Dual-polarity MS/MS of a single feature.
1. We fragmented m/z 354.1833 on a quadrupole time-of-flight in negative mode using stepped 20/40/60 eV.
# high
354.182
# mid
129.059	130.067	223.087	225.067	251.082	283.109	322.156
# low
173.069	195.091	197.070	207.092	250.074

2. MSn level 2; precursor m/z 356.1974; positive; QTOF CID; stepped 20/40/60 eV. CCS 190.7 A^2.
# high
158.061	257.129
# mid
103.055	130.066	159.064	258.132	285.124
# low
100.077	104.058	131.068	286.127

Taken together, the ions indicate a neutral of 355.1906 from 354.1833 as [M-H]-, 355.1901 from 356.1974 as [M+H]+.
What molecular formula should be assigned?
C20H25N3O3
Peak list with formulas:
from the [M-H]- precursor, 322.156 C19H20N3O2-; 283.109 C16H15N2O3-; 251.082 C15H11N2O2-; 225.067 C13H9N2O2-; 130.067 C9H8N-
Structure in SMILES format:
COC1CC(C(=O)N2CCCC2)N(C(=O)c2cc3ccc(C)cc3[nH]2)C1
Name:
2-[(2S,4S)-4-methoxy-2-(pyrrolidine-1-carbonyl)pyrrolidine-1-carbonyl]-6-methyl-1H-indole
